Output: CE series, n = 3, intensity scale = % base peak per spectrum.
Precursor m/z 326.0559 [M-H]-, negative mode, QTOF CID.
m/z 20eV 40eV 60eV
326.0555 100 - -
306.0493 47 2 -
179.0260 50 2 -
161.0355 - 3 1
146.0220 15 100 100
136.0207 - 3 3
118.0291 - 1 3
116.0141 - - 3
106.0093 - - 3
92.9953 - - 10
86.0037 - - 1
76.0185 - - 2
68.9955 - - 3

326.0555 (C14H8F4N3O2-) is most intense at low collision energy but is overtaken by 146.0220 (C6H3F3N-) at high collision energy.
Can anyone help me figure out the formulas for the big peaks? 306.0493 C14H7F3N3O2-; 179.0260 C8H4FN2O2-; 146.0220 C6H3F3N-. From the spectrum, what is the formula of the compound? C14H9F4N3O2. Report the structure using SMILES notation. NC(=O)c1ccc(NC(=O)c2cccnc2C(F)(F)F)c(F)c1.
